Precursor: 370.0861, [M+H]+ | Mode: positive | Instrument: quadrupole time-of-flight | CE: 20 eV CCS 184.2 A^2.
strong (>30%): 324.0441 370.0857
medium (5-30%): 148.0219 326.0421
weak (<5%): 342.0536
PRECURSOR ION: C18H16N3O4S+
FORMULA: C18H15N3O4S
GROUPS: ester; benzene ring; furan; thiazole; pyrimidine
SMILES: CCOC(=O)c1c(C)oc2ncn(Cc3nc4ccccc4s3)c(=O)c12
